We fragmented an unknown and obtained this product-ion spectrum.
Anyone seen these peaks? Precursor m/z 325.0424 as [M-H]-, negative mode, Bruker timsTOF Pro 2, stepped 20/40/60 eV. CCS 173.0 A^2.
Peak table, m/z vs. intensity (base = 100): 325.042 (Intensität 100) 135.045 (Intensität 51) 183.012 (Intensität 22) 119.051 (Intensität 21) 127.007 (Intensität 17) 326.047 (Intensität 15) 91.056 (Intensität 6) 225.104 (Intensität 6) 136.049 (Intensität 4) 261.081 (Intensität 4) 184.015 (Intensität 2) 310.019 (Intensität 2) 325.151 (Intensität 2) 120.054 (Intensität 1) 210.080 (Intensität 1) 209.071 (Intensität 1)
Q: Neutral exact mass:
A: 326.0492
Q: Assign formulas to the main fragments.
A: 183.012 C8H7O3S-, 127.007 C5H4ClN2-, 119.051 C8H7O-, 91.056 C7H7-
Q: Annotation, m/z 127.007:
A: C5H4ClN2-
Q: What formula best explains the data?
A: C14H15ClN2O3S
Q: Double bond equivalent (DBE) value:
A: 8
Q: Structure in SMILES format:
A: COc1cc(S(=O)(=O)Nc2ccc(Cl)cn2)c(C)cc1C
